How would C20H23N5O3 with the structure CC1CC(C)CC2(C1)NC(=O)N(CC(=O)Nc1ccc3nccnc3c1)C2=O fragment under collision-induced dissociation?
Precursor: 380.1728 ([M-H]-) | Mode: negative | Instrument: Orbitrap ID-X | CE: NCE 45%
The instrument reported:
high, > 30 % at m/z 41.9980 [CNO-] 144.0562 [C8H6N3-] 209.1292 [C11H17N2O2-].
mid, 5–30 % at m/z 195.1135 [C10H15N2O2-] 199.0621 [C10H7N4O-].
low, ≤ 5 % at m/z 84.0086 [C3H2NO2-] 154.1233 [C9H16NO-] 192.1026 [C11H14NO2-] 380.1749.
